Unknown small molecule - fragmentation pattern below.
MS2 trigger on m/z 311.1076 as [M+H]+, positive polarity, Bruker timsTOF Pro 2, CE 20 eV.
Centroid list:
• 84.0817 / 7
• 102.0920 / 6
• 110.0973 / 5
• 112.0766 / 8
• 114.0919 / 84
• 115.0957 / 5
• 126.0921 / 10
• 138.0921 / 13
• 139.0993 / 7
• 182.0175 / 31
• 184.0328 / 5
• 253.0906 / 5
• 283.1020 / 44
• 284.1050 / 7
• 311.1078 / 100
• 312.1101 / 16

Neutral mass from [M+H]+: 311.1076 - 1.0073 = 310.1003 Da.
Formula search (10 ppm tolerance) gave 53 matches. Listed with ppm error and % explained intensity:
C14H16ClFN4O +2.1 ppm, 89%
C10H18N2O9 -2.9 ppm, 89%
C12H12F2N6O2 +4.3 ppm, 89%
Fragment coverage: C14H16ClFN4O equals C10H18N2O9. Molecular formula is C14H16ClFN4O (+2.1 ppm, RDBE 8).
Major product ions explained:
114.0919 C6H12NO+, loss of C8H5ClFN3
112.0766 C6H10NO+, loss of C8H7ClFN3
102.0920 C5H12NO+, loss of C9H5ClFN3
84.0817 C5H10N+, loss of C9H7ClFN3O
Thus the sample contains (1-{[1-(3-chloro-5-fluorophenyl)-1H-1,2,3-triazol-4-yl]methyl}pyrrolidin-2-yl)methanol (C14H16ClFN4O), drawn as OCC1CCCN1Cc1cn(-c2cc(F)cc(Cl)c2)nn1.
